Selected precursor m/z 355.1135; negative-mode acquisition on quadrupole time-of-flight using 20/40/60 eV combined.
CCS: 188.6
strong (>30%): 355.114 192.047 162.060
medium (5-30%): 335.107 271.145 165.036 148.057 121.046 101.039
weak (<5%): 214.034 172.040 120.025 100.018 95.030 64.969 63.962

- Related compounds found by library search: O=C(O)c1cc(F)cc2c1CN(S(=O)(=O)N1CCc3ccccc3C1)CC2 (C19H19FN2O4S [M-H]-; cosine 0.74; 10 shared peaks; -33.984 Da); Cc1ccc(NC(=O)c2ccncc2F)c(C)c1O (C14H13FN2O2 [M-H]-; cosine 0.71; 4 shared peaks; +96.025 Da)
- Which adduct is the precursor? [M-H]-
- Anyone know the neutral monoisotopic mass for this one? 356.1206
- Assigned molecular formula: C16H21FN2O4S
- Formula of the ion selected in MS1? C16H20FN2O4S-
- Assign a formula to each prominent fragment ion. 335.107 C16H19N2O4S-, 192.047 C10H7FNO2-, 165.036 C9H6FO2-, 162.060 C6H12NO2S-, 148.057 C9H7FN-, 121.046 C8H6F-, 101.039 C8H5-, 63.962 O2S-
- Compound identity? 5-fluoro-2-[(3-methylpiperidin-1-yl)sulfonyl]-1,2,3,4-tetrahydroisoquinoline-8-carboxylic acid
- Resolved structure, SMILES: CC1CCCN(S(=O)(=O)N2CCc3c(F)ccc(C(=O)O)c3C2)C1
